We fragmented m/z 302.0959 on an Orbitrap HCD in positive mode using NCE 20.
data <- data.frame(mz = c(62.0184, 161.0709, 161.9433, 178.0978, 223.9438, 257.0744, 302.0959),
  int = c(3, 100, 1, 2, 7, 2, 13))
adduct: [M+H]+
neutral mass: 301.0885
candidate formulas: C15H15N3O2S (+0.4 ppm), C8H15N9S2 (-1.9 ppm), C11H18ClF2NO4 (-2.1 ppm), C10H18F3N3S2 (-2.7 ppm), C10H16ClN7S (+3.3 ppm); 20 CHNOPSFCl formulas within 5 ppm
formula: C15H15N3O2S
fragments: 161.0709 C9H9N2O+
groups: amide, furan, thiophene, pyrazole
smiles: Cn1nc(CNC(=O)Cc2cccs2)cc1-c1ccco1
